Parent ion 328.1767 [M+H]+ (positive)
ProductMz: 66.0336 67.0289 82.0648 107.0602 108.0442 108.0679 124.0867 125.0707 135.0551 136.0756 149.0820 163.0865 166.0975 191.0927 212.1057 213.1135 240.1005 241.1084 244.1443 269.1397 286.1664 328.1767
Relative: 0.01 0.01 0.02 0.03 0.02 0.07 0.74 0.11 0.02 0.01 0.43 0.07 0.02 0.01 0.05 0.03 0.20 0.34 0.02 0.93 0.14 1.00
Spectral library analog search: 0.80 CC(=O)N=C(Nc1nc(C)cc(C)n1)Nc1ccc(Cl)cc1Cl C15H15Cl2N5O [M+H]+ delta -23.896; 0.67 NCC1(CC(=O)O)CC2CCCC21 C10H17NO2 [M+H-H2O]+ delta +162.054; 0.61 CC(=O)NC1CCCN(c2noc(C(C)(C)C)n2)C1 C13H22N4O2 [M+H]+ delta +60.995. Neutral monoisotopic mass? 327.1695. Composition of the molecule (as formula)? C17H21N5O2. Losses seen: C2H2O (ketene) to 286.1664. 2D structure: CCOc1ccc(NC(=NC(C)=O)Nc2nc(C)cc(C)n2)cc1. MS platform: Orbitrap ID-X. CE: stepped or merged NCE 20/30/60.
